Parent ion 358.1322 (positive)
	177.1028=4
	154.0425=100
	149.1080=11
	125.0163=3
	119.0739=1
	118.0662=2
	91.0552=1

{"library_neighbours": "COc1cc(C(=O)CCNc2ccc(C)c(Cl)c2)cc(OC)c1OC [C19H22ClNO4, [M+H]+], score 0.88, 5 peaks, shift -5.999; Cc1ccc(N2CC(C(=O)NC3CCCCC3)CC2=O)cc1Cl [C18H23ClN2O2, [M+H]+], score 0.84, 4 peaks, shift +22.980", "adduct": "[M+H]+", "candidate_formulas": "C19H20ClN3O2 (+1.5 ppm), C10H21F5N3O3P (+2.4 ppm), C14H26ClFNO4P (-6.4 ppm), C17H19ClF3N3 (+8.3 ppm), C13H27NO6S2 (-8.6 ppm); 73 CHNOPSFCl formulas within 10 ppm", "formula": "C19H20ClN3O2", "precursor_ion": "C19H21ClN3O2+", "fragments": "177.1028 C10H13N2O+; 154.0425 C8H9ClN+; 149.1080 C9H13N2+; 125.0163 C7H6Cl+", "diagnostic_ions": "125.0163 = chlorobenzyl", "rdbe": "11", "smiles": "c1ccc(Cl)c(C)c1NCC(=O)N1c2ccccc2NC(=O)C1(C)C", "instrument": "Bruker timsTOF Pro 2", "collision_energy": "40 eV", "ccs": "186.7"}
